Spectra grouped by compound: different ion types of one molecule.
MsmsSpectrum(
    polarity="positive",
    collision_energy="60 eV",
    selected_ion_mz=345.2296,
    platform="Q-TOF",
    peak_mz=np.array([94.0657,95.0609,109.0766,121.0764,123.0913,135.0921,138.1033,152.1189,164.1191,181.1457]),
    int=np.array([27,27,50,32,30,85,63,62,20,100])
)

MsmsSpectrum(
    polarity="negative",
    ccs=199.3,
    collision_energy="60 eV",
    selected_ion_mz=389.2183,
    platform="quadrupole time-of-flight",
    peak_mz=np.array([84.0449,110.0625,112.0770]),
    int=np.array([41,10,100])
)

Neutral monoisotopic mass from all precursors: 344.2223 from 345.2296 as [M+H]+; 344.2201 from 389.2183 as [M+HCOO]-.
Candidate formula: C19H28N4O2. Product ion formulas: from the [M+HCOO]- precursor, 112.0770 C6H10NO-, 110.0625 C6H8NO-, 84.0449 C4H6NO-. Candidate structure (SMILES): Cn1cncc1C1CN(C(=O)CC2CCC2)CC1CNC(=O)C1CC1.
